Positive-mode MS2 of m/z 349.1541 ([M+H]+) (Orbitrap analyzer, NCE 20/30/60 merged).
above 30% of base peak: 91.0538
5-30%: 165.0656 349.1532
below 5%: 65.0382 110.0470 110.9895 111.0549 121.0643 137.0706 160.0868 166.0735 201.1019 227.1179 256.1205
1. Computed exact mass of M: 348.1474
2. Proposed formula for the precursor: C21H21N2O3+
3. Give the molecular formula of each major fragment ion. 201.1019 C12H13N2O+, 165.0656 C8H9N2O2+, 91.0538 C7H7+
4. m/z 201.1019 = C12H13N2O+
5. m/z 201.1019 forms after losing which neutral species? C9H8O2
6. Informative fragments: 91.0538 = benzyl/tropylium
7. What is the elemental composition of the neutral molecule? C21H20N2O3
8. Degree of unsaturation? 13
9. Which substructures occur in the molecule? amide, benzene ring, pyridine
10. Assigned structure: CC(Oc1ccccc1)C(=O)Nc1ncccc1OCc1ccccc1
